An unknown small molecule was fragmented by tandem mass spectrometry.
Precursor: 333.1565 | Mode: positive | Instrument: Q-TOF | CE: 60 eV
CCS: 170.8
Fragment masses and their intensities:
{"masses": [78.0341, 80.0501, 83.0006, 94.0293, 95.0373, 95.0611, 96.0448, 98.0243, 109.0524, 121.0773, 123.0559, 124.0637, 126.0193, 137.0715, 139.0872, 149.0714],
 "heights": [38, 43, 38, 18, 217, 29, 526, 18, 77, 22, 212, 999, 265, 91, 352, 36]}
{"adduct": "[M+H]+", "formula": "C16H20N4O4", "smiles": "c1ccc(OC2CCN(C(=O)c3cc(OC)no3)C2)c(N(C)C)n1"}
